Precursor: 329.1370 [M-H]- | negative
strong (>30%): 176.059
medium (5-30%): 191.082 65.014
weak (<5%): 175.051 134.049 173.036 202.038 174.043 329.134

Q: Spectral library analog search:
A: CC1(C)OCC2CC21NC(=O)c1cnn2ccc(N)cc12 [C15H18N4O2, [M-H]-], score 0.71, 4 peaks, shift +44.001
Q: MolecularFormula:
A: C15H18N6O3
Q: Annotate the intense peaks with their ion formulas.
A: 191.082 C10H11N2O2-, 176.059 C9H8N2O2-, 65.014 C3HN2-
Q: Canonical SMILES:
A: COc1cc2c(cc1NC(=O)NCc1cnn(C)n1)NC(=O)CC2
Q: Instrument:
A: Orbitrap ID-X, MSn scans merged into one pseudo-MS2
Q: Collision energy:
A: merged NCE 20/30/40/60
